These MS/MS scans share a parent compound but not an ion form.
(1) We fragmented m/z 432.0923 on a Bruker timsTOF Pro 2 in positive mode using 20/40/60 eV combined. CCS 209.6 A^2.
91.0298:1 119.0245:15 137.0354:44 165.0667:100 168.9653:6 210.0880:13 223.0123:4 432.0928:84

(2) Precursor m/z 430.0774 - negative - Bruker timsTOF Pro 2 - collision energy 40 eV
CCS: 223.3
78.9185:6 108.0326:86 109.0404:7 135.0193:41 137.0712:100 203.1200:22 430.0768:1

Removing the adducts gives 431.0850 from 432.0923 as [M+H]+, 431.0847 from 430.0774 as [M-H]-.
- Give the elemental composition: C20H22BrN3O3
- What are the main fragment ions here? from the [M+H]+ precursor, 210.0880 C9H12N3O3+, 168.9653 C7H6Br+, 165.0667 C8H9N2O2+, 137.0354 C6H5N2O2+, 119.0245 C6H3N2O+
- Which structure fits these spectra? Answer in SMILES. CCn1cc(NC(=O)C(=O)NC2(c3ccc(Br)cc3)CCCC2)ccc1=O
